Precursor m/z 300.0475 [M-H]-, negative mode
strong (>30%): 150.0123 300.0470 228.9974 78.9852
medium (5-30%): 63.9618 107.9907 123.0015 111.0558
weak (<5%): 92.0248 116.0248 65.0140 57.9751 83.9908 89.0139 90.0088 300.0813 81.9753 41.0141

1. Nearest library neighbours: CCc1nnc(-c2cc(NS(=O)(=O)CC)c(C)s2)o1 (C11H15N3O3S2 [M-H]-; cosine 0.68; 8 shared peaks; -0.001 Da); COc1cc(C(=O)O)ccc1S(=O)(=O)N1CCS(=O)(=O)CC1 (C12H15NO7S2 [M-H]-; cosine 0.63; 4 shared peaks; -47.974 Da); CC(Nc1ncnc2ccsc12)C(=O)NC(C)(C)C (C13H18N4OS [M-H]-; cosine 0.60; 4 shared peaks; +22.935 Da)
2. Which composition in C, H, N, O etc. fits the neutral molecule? C11H15N3O3S2
3. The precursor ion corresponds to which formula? C11H14N3O3S2-
4. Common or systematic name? N-{2-METHYL-5-[5-(PROPAN-2-YL)-1,3,4-OXADIAZOL-2-YL]THIOPHEN-3-YL}METHANESULFONAMIDE
5. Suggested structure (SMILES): Cc1sc(-c2nnc(C(C)C)o2)cc1NS(C)(=O)=O
6. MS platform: Orbitrap ID-X
7. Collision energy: stepped or merged NCE 20/30/60
